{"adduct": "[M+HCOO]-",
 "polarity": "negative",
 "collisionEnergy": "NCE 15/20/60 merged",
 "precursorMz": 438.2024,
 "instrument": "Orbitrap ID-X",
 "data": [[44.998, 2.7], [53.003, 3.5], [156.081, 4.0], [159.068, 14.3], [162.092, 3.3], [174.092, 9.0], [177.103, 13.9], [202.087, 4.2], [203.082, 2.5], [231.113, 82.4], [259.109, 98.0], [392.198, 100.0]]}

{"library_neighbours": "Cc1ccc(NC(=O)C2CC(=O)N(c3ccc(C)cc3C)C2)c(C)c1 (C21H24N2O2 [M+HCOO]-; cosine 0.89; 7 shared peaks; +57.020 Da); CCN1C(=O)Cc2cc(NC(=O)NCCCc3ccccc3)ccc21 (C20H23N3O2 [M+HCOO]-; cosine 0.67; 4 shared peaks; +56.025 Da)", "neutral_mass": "393.2052", "candidate_formulas": "C15H31N5O5S (-1.0 ppm), C20H31ClF3NO (-1.1 ppm), C23H27N3O3 (-2.7 ppm); 31 CHNOPSFCl formulas within 5 ppm", "formula": "C23H27N3O3", "smiles": "c1cccc(CC)c1N1CC(C(=O)Nc2ccc(CC(=O)N(C)C)cc2)CC1=O"}
